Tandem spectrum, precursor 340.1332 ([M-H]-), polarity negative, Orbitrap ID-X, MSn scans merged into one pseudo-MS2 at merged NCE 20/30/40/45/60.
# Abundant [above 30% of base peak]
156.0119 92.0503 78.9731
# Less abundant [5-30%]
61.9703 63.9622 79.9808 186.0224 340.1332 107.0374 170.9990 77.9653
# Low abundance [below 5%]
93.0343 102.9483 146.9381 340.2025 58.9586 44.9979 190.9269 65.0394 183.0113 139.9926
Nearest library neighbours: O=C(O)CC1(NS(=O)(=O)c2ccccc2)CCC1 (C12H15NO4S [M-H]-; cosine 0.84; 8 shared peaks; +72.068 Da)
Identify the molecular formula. C15H23N3O4S
Fragmentation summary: 156.0119 C6H6NO2S-; 92.0503 C6H6N-; 78.9731 HNO2S-; 63.9622 O2S-; 61.9703 NOS-
Compound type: Benzenoids > Benzene and substituted derivatives > Benzenesulfonamides
What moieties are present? amide; methoxy; tertiary amine; sulfonamide; benzene ring; pyrrolidine
Annotation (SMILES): CCN1CCCC1CNC(=O)c1cc(S(N)(=O)=O)ccc1OC
Identify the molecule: Levosulpiride
